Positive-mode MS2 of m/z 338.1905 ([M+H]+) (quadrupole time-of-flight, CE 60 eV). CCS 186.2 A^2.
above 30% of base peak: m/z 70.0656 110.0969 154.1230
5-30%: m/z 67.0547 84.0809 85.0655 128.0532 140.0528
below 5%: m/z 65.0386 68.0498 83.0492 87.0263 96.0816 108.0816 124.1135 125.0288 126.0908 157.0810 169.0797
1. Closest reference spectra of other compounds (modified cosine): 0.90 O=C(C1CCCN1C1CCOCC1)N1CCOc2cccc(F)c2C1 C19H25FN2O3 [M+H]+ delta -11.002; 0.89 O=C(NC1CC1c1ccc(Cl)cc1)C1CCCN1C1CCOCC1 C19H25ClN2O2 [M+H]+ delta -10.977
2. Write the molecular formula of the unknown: C17H27N3O2S
3. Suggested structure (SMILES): CCc1cnc(CCNC(=O)C2CCCN2C2CCOCC2)s1
